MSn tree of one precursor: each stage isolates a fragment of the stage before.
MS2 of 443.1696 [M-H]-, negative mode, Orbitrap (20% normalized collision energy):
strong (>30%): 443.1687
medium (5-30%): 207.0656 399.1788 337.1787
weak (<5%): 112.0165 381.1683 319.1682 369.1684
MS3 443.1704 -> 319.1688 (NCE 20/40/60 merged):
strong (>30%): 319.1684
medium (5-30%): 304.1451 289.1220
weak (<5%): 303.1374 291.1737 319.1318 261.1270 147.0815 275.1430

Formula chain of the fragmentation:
C24H27O8- -(C2H4O6)-> C22H23O2-
formula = C24H28O8
smiles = CC1OC2OC(=O)C3(C)CC4=C(CO)C5=C(CC(=O)C4(C)C(C1=O)C23)C(C)(C)OC(=O)C5
name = Purpurogenolide E
